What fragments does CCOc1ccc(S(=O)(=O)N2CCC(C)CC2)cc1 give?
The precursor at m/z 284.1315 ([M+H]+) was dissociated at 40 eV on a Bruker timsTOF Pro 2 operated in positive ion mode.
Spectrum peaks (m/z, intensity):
65.0387, 14 <C5H5+> / 77.0387, 76 <C6H5+> /
84.0811, 7 <C5H10N+> / 91.0546, 53 <C7H7+> /
92.0260, 9 <C6H4O+> / 93.0335, 11 <C6H5O+> /
93.0702, 7 <C7H9+> / 98.0967, 37 <C6H12N+> /
103.0545, 10 <C8H7+> / 109.0289, 69 /
121.0653, 100 <C8H9O+> / 137.0605, 15 /
185.0273, 10 <C8H9O3S+>
CCS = 164.2
